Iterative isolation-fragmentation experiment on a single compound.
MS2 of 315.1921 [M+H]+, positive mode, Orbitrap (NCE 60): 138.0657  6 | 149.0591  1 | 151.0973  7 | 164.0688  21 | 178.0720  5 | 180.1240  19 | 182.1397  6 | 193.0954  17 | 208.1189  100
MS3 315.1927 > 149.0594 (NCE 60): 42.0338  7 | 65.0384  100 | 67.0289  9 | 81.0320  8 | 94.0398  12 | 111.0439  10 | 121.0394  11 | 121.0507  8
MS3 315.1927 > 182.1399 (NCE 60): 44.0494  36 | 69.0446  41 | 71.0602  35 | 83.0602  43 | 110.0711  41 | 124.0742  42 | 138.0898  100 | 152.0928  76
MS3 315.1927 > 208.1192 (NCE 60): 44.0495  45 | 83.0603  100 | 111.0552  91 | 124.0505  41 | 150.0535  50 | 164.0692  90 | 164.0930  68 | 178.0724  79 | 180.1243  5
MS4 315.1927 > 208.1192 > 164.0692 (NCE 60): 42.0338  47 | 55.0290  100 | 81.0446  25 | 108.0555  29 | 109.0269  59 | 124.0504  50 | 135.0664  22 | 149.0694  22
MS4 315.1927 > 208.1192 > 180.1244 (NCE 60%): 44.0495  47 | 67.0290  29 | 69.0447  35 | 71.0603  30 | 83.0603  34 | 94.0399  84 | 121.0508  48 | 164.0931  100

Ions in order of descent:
C16H23N6O+ -(C9H16N3)-> C7H7N3O+
C16H23N6O+ -(C8H7NO)-> C8H16N5+
C16H23N6O+ -(C7H9N)-> C9H14N5O+ -(C2H6N)-> C7H8N4O+
C16H23N6O+ -(C7H9N)-> C9H14N5O+ -(CO)-> C8H14N5+
FORMULA: C16H22N6O
SMILES: Cc1ccccc1NC(=O)Nc1cnc(N(C)C)nc1N(C)C
